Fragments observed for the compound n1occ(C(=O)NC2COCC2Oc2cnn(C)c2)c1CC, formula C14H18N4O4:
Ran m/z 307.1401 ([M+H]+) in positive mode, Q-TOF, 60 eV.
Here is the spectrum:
mz:68.0127; int:100
mz:99.0552; int:19
mz:96.0079; int:14
mz:111.0554; int:8
mz:95.0242; int:6
mz:96.0441; int:4
mz:69.0334; int:3
mz:82.0641; int:3
mz:67.0279; int:3
mz:94.0639; int:3
mz:80.0486; int:2
mz:70.0652; int:2
CCS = 172.7
